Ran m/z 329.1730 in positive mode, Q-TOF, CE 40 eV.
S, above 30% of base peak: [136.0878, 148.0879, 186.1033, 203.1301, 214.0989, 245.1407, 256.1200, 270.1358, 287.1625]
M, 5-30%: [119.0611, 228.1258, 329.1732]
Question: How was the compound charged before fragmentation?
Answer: [M+H]+
Question: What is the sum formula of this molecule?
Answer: C16H20N6O2
Question: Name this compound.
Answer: N-[1-(2-cyclopropylpyrimidin-4-yl)-3-(3-methyl-1,2,4-oxadiazol-5-yl)pyrrolidin-3-yl]acetamide
Question: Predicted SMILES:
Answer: CC(=O)NC1(c2nc(C)no2)CCN(c2ccnc(C3CC3)n2)C1
